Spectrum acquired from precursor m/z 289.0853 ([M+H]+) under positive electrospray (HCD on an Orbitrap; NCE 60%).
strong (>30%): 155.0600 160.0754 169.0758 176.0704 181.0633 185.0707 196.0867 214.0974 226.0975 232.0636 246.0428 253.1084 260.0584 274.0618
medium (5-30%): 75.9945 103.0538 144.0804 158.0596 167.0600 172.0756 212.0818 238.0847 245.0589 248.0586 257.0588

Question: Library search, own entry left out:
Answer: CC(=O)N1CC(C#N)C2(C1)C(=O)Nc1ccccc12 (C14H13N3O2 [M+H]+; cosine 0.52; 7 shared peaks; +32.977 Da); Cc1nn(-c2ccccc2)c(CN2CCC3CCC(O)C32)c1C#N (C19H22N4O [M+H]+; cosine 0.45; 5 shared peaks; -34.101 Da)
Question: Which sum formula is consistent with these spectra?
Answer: C14H13ClN4O
Question: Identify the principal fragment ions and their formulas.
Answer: 274.0618 C13H11ClN4O+, 260.0584 C13H11ClN3O+, 232.0636 C12H11ClN3+, 226.0975 C13H12N3O+, 196.0867 C12H10N3+, 181.0633 C11H7N3+, 160.0754 C10H10NO+, 155.0600 C10H7N2+
Question: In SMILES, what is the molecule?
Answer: Cc1ccc2c(c1)C(=O)N(C)c1cnc(Cl)nc1N2C
